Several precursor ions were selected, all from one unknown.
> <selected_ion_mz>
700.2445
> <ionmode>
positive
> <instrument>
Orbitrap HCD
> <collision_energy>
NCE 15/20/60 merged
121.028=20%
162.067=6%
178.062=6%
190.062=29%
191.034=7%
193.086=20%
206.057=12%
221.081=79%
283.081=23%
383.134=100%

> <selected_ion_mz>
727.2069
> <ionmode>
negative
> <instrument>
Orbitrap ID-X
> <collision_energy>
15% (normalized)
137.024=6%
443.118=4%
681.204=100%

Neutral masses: 682.2107 from 700.2445 as [M+NH4]+, 682.2087 from 727.2069 as [M+HCOO]-.
Anyone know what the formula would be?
C31H38O17
Write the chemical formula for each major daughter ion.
from the [M+NH4]+ precursor, 383.134 C18H23O9+; 283.081 C13H15O7+; 221.081 C12H13O4+; 193.086 C11H13O3+; 190.062 C11H10O3+
Q: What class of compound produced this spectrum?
Cinnamic acids and derivatives / Hydroxycinnamic acids and derivatives
Top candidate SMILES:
c1(OC)cc(C=CC(=O)OC2C(O)C(CO)OC2(CO)OC2OC(COC(=O)c3ccc(O)cc3)C(O)C(O)C2O)cc(OC)c1OC
What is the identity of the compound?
Tenuifoliside A
